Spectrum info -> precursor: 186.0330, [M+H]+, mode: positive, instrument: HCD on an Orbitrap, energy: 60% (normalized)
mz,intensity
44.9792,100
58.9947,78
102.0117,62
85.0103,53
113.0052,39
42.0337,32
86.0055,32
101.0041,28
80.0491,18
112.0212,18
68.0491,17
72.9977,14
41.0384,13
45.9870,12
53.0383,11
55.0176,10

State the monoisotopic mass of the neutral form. 185.0259. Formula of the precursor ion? C6H8N3O2S+. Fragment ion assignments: 102.0117 C2H4N3S+, 58.9947 C2H3S+, 44.9792 CHS+. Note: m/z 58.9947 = C2H3S+. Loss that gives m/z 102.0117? C4H4O2. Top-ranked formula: C6H7N3O2S. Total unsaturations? 5. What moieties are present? carboxylic acid, thioether. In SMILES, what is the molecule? O=C(O)C1CSc2cnnn2C1. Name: 5H,6H,7H-[1,2,3]triazolo[4,3-b][1,3]thiazine-6-carboxylic acid.
